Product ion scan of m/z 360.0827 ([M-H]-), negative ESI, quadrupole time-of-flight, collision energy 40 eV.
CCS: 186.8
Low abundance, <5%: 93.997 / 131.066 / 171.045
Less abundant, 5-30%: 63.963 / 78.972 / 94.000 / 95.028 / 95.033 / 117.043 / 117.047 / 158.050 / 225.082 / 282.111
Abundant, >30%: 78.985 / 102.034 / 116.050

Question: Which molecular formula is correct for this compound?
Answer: C17H16FN3O3S
Question: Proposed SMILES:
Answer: CS(=O)(=O)N(CC(=O)NCc1ccc(F)cc1)c1ccc(C#N)cc1
